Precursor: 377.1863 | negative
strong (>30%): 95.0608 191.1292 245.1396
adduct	[M+Cl]-
formula	C18H26N6O
smiles	Cc1cc(C)n(CCC(=O)N2CCCC(c3n[nH]c(C4CC4)n3)C2)n1
name	1-[3-(5-CYCLOPROPYL-4H-1,2,4-TRIAZOL-3-YL)PIPERIDIN-1-YL]-3-(3,5-DIMETHYL-1H-PYRAZOL-1-YL)PROPAN-1-ONE
instrument	Orbitrap ID-X
collision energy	60% (normalized)
